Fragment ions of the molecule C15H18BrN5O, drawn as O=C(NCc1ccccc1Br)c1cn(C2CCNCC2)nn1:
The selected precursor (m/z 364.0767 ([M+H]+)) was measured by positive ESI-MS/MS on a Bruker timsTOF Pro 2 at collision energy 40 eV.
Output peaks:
mz <- c(82.0662, 84.0820, 122.0608, 123.0913, 139.1114, 151.0868, 168.9656)
ab <- c(136, 1000, 40, 41, 53, 48, 476)
label <- c("C5H8N+", "C5H10N+", NA, NA, NA, NA, "C7H6Br+")
